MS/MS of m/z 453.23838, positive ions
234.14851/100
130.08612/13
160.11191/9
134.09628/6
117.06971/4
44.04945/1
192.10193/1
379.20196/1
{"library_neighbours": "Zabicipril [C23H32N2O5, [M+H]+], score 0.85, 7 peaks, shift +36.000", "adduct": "[M+H]+", "formula": "C26H32N2O5", "fragments": "234.14851 C14H20NO2+; 160.11191 C11H14N+; 134.09628 C9H12N+; 130.08612 C6H12NO2+; 117.06971 C9H9+", "smiles": "CCOC(=O)C(CCc1ccccc1)NC(C)C(=O)N(CC(=O)O)C1Cc2ccccc2C1", "name": "Delapril", "instrument": "Orbitrap ID-X", "collision_energy": "30% (normalized)"}
